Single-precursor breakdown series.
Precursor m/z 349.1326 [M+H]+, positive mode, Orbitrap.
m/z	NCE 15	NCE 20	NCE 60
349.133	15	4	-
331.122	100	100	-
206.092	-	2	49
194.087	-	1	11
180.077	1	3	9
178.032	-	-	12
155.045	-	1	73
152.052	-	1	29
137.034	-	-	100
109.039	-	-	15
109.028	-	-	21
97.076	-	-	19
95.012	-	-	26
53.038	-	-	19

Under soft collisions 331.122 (C16H19N4O2S+) leads; under hard collisions 137.034 (C6H5N2O2+) leads.
FRAGMENTS: 331.122 C16H19N4O2S+, 206.092 C10H12N3O2+, 194.087 C10H14N2S+, 178.032 C9H8NOS+, 152.052 C8H10NS+, 137.034 C6H5N2O2+, 109.039 C5H5N2O+, 97.076 C5H9N2+
FORMULA: C16H20N4O3S
SMILES: Cn1nc(C(=O)N2CCN(CC(O)c3cccs3)CC2)ccc1=O
